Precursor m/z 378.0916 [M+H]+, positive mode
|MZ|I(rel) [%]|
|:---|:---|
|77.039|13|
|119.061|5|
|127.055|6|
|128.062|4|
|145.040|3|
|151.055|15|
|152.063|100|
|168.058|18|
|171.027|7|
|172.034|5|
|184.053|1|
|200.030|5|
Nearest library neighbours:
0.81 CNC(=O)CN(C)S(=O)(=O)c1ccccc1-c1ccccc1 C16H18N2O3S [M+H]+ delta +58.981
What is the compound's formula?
C20H15N3O3S
Main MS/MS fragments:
172.034 C11H8S+, 171.027 C11H7S+, 152.063 C12H8+, 151.055 C12H7+, 119.061 C7H7N2+, 77.039 C6H5+
Notable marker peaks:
77.039 = phenyl
Structure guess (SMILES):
O=S(=O)(Nc1nnc(-c2ccccc2)o1)c1ccccc1-c1ccccc1
Instrument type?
Bruker timsTOF Pro 2
Collision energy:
60 eV
CCS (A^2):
180.5
